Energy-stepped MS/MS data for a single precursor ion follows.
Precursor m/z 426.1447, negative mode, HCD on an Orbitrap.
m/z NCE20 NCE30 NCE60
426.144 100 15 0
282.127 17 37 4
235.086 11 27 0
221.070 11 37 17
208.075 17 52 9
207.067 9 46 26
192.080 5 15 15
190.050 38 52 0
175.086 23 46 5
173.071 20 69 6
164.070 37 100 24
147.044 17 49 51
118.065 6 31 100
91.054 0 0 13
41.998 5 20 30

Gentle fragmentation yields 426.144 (C25H20N3O4-) as the main ion, while stronger fragmentation makes 118.065 (C8H8N-) the main ion.
Question: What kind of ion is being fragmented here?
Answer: [M-H]-
Question: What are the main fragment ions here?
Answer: 235.086 C15H11N2O-; 221.070 C14H9N2O-; 190.050 C10H8NO3-; 164.070 C9H10NO2-; 118.065 C8H8N-; 91.054 C7H7-; 41.998 CNO-
Question: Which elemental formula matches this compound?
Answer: C25H21N3O4
Question: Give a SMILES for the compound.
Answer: O=C(Cn1nc(-c2cccc3ccccc23)ccc1=O)NC(Cc1ccccc1)C(=O)O
